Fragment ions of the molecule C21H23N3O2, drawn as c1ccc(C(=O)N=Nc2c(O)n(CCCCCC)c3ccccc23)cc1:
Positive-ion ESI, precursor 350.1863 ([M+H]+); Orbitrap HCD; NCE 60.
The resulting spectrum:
strong (>30%): 105.0333
medium (5-30%): 77.0384 95.0489
